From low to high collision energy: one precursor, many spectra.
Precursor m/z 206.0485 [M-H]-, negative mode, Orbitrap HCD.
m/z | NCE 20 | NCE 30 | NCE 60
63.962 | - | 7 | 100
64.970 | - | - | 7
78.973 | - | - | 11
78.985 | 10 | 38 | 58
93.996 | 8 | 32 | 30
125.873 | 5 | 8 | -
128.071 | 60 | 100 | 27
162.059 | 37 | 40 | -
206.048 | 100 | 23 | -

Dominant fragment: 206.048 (C7H12NO4S-) at low energy, 63.962 (O2S-) at high energy.
{"fragments": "162.059 C6H12NO2S-, 128.071 C6H10NO2-, 93.996 CH4NO2S-, 78.985 CH3O2S-, 78.973 HNO2S-, 63.962 O2S-", "formula": "C7H13NO4S", "smiles": "CS(=O)(=O)N1CCC(C(=O)O)CC1"}
